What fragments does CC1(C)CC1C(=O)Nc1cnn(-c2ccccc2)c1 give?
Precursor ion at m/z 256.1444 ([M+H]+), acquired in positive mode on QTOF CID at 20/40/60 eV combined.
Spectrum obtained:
{"mz": [69.070,77.039,79.054,97.065,104.050,106.065,116.050,131.061,133.076,143.061,160.087,172.088,186.067,188.081,200.082,256.145], "y": [4,9,4,52,5,7,5,3,4,3,16,3,6,3,5,100], "label": ["C5H9+","C6H5+","C6H7+","C6H9O+","","","","","","C9H7N2+","C9H10N3+","C10H10N3+","C10H8N3O+","C10H10N3O+","C11H10N3O+","C15H18N3O+"]}
Ion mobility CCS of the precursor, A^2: 167.6
